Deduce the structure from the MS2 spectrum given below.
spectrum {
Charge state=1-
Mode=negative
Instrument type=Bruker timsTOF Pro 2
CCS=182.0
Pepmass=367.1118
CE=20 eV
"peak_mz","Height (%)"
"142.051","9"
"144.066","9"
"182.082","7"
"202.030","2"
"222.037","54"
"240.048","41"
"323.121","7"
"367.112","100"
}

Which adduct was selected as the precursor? [M-H]-
Deduce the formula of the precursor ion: C17H17F2N2O5-
So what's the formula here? C17H18F2N2O5
How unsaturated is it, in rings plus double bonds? 9
List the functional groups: carboxylic acid; amide; lactam; benzene ring; morpholine; aryl fluoride
Canonical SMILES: O=C(O)CC1CN(C(=O)C2CC(=O)N(c3ccc(F)cc3F)C2)CCO1
